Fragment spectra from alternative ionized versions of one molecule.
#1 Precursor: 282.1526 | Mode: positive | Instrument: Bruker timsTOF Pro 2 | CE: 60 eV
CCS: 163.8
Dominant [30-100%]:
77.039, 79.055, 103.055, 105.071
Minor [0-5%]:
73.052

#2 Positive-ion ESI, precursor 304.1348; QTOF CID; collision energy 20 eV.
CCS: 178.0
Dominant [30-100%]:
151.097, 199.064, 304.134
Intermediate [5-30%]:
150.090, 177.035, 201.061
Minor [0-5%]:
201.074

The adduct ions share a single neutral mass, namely 281.1453 from 282.1526 as [M+H]+, 281.1456 from 304.1348 as [M+Na]+.
- Best-fit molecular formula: C15H23NO2S
- What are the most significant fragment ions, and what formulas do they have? from the [M+Na]+ precursor, 199.064 C7H14NNaO2S+; 177.035 C8H10NaOS+; 151.097 C7H14NNaO+; 150.090 C7H13NNaO+
- Report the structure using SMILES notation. c1(CS(=O)C(C)C(=O)NC(C)(C)C)cccc(C)c1
